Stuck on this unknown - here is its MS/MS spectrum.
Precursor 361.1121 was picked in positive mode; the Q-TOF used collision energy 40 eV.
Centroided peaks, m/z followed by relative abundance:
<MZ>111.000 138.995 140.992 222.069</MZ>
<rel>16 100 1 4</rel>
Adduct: [M+H]+
Formula: C19H18ClFN2O2
Smiles: O=C(Nc1ccc(F)cc1)C1CCN(C(=O)c2ccc(Cl)cc2)CC1
